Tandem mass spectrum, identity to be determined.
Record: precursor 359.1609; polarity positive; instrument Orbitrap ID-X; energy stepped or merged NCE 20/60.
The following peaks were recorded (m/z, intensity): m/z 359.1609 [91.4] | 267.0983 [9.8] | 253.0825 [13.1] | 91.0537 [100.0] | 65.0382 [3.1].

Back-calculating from [M+H]+, 359.1609 - 1.0073 yields a neutral mass of 358.1536 Da.
36 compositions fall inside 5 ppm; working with C20H18N6O (-1.6 ppm; RDBE 15).
Major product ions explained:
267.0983 C13H11N6O+, loss of toluene (C7H8)
253.0825 C12H9N6O+, loss of C8H10
91.0537 C7H7+, loss of C13H12N6O; benzyl/tropylium
65.0382 C5H5+, loss of C15H14N6O
ID: COc1ccc(Nc2nc(NCc3ccccc3)c3nccnc3n2)cc1  FORMULA: C20H18N6O
